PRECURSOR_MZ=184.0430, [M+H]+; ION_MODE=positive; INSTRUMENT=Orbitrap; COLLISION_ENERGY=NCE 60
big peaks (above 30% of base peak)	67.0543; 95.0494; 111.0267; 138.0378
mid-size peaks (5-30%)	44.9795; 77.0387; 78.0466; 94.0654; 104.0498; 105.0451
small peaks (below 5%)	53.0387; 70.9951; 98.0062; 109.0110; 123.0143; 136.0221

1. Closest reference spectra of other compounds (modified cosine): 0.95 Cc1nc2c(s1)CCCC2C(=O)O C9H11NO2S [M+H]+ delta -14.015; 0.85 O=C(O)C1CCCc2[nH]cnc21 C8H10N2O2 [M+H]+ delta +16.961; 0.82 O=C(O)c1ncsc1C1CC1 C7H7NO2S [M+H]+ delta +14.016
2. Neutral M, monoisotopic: 183.0354
3. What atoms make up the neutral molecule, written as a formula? C8H9NO2S
4. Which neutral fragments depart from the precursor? CH2O2 (formic acid (or H2O + CO)) to 138.0378
5. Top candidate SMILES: O=C(O)C1CCCc2scnc21
